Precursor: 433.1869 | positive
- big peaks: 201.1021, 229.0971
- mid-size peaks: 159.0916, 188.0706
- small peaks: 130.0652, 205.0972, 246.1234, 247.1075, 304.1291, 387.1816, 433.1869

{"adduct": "[M+H]+", "formula": "C24H24N4O4", "fragments": "229.0971 C13H13N2O2+; 201.1021 C12H13N2O+; 188.0706 C11H10NO2+", "diagnostic_ions": "159.0916 = tryptophan immonium", "class": "Organic acids and derivatives / Carboxylic acids and derivatives", "smiles": "COc1ccc(-c2n[nH]c(C)c2CC(=O)NC(Cc2c[nH]c3ccccc23)C(=O)O)cc1", "instrument": "Orbitrap ID-X", "collision_energy": "NCE 30"}
